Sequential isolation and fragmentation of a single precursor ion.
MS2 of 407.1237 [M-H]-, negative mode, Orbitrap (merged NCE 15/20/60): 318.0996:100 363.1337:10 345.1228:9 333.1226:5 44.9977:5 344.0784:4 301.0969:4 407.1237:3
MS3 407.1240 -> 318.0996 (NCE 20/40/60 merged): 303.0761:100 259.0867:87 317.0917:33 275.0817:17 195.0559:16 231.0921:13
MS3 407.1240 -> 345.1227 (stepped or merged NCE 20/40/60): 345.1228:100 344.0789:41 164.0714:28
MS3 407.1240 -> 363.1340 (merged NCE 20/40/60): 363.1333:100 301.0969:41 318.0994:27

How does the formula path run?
C22H19N2O6- -(CH2O3)-> C21H17N2O3-
C22H19N2O6- -(CO2)-> C21H19N2O4-
Formula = C22H20N2O6
Smiles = CCC1(O)C(=O)OCc2c1cc1n(c2=O)C(OCCO)c2cc3ccccc3nc2-1
